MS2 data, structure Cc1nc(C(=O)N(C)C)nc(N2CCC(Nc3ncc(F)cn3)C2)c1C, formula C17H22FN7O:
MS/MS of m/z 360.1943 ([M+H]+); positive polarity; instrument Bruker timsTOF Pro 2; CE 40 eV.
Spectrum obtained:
m/z|I|Ion
138.0473|29|C6H5FN3+
166.0785|100|C8H9FN3+
174.1034|41|
185.0836|18|
247.1562|42|C13H19N4O+
259.1109|69|C12H12FN6+
287.1424|63|C14H16FN6+
360.1956|33|C17H23FN7O+
Collision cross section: 187.1
